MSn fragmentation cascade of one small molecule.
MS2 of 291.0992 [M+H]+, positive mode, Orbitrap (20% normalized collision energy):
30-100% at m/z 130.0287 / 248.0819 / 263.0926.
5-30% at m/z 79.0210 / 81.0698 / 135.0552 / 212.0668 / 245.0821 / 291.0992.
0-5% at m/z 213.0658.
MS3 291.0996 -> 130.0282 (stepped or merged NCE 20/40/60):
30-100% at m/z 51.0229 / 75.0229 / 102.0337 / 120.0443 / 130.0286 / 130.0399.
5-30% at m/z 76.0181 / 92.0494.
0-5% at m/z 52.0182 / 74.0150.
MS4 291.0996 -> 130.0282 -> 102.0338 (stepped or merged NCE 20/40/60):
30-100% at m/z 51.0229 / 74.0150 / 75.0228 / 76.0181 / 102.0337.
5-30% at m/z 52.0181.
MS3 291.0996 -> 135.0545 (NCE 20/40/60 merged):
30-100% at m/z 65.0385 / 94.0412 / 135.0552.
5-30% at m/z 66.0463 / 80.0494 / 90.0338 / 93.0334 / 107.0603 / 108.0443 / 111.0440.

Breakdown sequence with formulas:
C15H11N6O+ -(C7H7N5)-> C8H4NO+ -(CO)-> C7H4N+
formula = C15H10N6O
smiles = N#Cc1cccc(C(=O)Nc2cccc(-c3nn[nH]n3)c2)c1
